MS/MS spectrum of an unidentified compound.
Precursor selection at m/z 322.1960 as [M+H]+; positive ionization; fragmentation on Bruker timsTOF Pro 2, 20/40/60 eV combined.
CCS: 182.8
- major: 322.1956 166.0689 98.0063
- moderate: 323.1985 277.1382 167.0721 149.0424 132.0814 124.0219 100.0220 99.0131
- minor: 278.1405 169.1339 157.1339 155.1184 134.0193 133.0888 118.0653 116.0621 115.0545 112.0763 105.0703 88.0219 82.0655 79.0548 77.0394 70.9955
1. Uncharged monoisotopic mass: 321.1875
2. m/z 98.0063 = C4H4NS+
3. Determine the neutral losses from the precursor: C2H7N (dimethylamine or ethylamine) to 277.1382
4. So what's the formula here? C17H27N3OS
5. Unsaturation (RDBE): 6
6. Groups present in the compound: amide, tertiary amine, piperidine, thiazole
7. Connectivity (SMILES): CN(C)C(=O)C1CCN(Cc2cnc(C3CCCC3)s2)CC1
8. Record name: 1-[(2-cyclopentyl-1,3-thiazol-5-yl)methyl]-N,N-dimethylpiperidine-4-carboxamide
